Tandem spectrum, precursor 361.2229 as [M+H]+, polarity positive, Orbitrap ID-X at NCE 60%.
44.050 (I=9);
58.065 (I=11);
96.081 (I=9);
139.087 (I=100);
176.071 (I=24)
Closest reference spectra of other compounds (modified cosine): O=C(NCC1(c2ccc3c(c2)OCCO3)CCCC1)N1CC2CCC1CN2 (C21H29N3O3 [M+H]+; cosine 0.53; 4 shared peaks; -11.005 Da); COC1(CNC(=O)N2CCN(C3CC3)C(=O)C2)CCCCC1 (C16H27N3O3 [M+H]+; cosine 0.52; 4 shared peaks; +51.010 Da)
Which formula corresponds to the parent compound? C19H28N4O3
Formula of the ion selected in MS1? C19H29N4O3+
Rings/DBs: 8
Translate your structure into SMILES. C1CN(CC(=O)N(C)C)CCC1NC(=O)N1Cc2cccc(OC)c2C1
